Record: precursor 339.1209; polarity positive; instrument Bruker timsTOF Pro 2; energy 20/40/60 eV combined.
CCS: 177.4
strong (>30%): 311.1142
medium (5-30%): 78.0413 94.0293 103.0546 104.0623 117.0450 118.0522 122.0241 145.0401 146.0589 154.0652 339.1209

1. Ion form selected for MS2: [M+H]+
2. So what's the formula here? C16H14N6O3
3. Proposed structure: O=C(NCCc1cccc([N+](=O)[O-])c1)c1cncc(-n2ccnn2)c1
4. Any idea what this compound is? N-[2-(3-nitrophenyl)ethyl]-5-(1H-1,2,3-triazol-1-yl)pyridine-3-carboxamide
